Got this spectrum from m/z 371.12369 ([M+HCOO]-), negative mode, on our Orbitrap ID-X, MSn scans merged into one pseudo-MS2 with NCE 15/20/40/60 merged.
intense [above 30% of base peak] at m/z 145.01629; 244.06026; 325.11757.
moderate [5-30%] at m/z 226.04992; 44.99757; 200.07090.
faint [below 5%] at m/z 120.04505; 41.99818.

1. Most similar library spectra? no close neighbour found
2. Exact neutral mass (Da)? 326.1267
3. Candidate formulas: C12H19N6O3P (-0.4 ppm), C11H15FN8O3 (+1.1 ppm), C18H18N2O4 (-3.6 ppm), C16H17F3N2O2 (+3.9 ppm); 27 CHNOPSFCl formulas within 5 ppm
4. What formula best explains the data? C18H18N2O4
5. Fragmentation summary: 325.11757 C18H17N2O4-; 226.04992 C13H8NO3-; 200.07090 C12H10NO2-; 145.01629 C8H3NO2-
6. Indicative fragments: 41.99818 = cyanate
7. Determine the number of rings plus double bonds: 11
8. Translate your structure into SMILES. CC(C)CNC(=O)c1ccc2c(c1)C(=O)N(Cc1ccco1)C2=O
9. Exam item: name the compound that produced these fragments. 2-(2-furylmethyl)-N-isobutyl-1,3-dioxo-5-isoindolinecarboxamide
